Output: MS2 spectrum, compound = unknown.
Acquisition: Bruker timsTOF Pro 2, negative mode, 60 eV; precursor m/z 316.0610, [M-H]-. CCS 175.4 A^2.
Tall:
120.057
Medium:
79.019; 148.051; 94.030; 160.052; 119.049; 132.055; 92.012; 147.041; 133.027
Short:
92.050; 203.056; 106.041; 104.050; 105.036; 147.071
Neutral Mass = 317.0680
Precursor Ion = C14H11ClN5O2-
Fragments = 203.056 C9H7N4O2-; 160.052 C8H6N3O-; 148.051 C7H6N3O-; 132.055 C7H6N3-; 120.057 C6H6N3-
Formula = C14H12ClN5O2
Rdbe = 11
Groups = amide, pyridine, furan, aryl chloride
Smiles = O=C(NCCc1nnc(-c2ccco2)[nH]1)c1ncccc1Cl
